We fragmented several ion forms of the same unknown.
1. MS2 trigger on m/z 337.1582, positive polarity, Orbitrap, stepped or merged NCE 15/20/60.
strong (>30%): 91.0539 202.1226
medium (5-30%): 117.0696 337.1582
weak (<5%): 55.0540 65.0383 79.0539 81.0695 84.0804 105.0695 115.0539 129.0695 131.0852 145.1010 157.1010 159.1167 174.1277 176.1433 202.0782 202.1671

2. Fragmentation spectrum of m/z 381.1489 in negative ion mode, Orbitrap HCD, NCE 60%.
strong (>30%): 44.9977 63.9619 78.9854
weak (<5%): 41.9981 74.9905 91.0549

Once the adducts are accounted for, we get 336.1509 from 337.1582 as [M+H]+; 336.1507 from 381.1489 as [M+HCOO]-.
formula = C17H24N2O3S
fragments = from the [M+H]+ precursor, 202.1226 C13H16NO+; 131.0852 C10H11+; 129.0695 C10H9+; 117.0696 C9H9+; 91.0539 C7H7+
smiles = O=C(NC1CCS(=O)(=O)C1)N1CCC(Cc2ccccc2)CC1
